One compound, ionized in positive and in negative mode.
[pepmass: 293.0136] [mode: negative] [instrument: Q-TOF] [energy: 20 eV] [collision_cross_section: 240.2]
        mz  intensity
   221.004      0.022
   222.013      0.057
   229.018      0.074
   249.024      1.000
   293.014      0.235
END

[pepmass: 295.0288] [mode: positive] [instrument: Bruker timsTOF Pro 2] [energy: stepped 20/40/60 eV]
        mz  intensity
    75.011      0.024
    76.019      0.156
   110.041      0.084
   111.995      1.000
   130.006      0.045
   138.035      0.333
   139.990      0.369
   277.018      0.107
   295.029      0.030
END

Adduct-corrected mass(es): 294.0209 from 293.0136 as [M-H]-; 294.0215 from 295.0288 as [M+H]+.
Q: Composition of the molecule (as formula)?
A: C13H8ClFN2O3
Q: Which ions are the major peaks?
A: from the [M+H]+ precursor, 277.018 C13H7ClFN2O2+, 139.990 C6H3ClNO+, 138.035 C7H5FNO+, 111.995 C5H3ClN+, 110.041 C6H5FN+
Q: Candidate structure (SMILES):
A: O=C(O)c1ccc(F)c(NC(=O)c2ccc(Cl)cn2)c1
